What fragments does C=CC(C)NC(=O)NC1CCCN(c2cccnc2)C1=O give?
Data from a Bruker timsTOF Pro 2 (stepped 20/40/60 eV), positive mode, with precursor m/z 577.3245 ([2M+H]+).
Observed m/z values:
289.167 ... 1.00 = C15H21N4O2+
192.114 ... 0.78 = C10H14N3O+
218.093 ... 0.15 = C11H12N3O2+
147.092 ... 0.12 = C9H11N2+
164.119 ... 0.12 = C9H14N3+
174.103 ... 0.05 = C10H12N3+
